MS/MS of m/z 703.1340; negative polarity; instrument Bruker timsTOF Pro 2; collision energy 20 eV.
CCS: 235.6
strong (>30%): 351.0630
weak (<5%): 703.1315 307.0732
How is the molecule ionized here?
[2M-H]-
Anyone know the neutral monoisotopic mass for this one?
352.0705
Formula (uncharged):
C13H15F3N2O4S
Best-matching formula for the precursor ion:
C26H29F6N4O8S2-
Detected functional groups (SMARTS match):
carboxylic acid, tertiary amine, sulfonamide, benzene ring, piperazine, trifluoromethyl
Structure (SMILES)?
O=C(O)CN1CCN(S(=O)(=O)c2cccc(C(F)(F)F)c2)CC1
